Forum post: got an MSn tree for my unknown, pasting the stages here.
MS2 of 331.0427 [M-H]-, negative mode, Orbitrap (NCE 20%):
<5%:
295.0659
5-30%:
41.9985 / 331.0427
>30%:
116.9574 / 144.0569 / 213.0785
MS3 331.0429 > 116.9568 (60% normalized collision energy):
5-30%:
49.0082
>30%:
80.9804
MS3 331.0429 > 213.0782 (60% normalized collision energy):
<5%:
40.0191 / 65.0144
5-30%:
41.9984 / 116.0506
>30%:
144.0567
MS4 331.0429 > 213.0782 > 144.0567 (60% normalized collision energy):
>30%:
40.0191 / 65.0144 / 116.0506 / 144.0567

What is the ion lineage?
C15H12ClN4OS- -(C11H10N4O)-> C4H2ClS-
C15H12ClN4OS- -(C4H3ClS)-> C11H9N4O- -(C3H3NO)-> C8H6N3-
Q: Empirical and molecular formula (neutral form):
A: C15H13ClN4OS
Q: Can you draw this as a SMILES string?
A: O=C(NCCn1ccc(-c2ccncc2)n1)c1ccc(Cl)s1
